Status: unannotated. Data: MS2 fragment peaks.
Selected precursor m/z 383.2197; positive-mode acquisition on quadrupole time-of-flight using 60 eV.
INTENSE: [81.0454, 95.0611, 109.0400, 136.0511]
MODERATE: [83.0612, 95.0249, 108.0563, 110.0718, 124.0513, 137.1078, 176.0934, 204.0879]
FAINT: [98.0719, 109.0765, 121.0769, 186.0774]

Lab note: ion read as [M+H]+, so M = 383.2197 - 1.0073 = 382.2124 Da.
Formula: C20H26N6O2, +1.8 ppm, RDBE 11 (one of 55 candidates at 10 ppm).
Fragment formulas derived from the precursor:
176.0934 C8H10N5+, loss of C12H17NO2
137.1078 C8H13N2+, loss of C12H14N4O2
136.0511 C6H6N3O+, loss of C14H21N3O
124.0513 C5H6N3O+, loss of C15H21N3O
109.0400 C5H5N2O+, loss of C15H22N4O
108.0563 C5H6N3+, loss of C15H21N3O2
95.0611 C5H7N2+, loss of C15H20N4O2
83.0612 C4H7N2+, loss of C16H20N4O2
81.0454 C4H5N2+, loss of C16H22N4O2
Which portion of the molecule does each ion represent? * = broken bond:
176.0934 *c1c(C)n[nH]c1NCc1ccnn1*
137.1078 *Cc1ccnn1CC(C)C
136.0511 *CNc1[nH]nc(C)c1C(*)=O
109.0400 *C(=O)c1c(C)n[nH]c1*
The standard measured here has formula C20H26N6O2 and structure COc1ccccc1NC(=O)c1c(C)n[nH]c1NCc1ccnn1CC(C)C.
